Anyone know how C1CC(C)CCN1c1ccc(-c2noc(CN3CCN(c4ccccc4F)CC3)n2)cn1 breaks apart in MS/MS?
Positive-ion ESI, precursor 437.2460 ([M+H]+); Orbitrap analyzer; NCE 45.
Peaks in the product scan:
70.0650   9.3, 132.0557   5.5, 150.0714   5.9, 193.1138   18.4, 200.1185   2.8, 202.1341   100.0, 245.1403   2.4, 437.2466   4.4
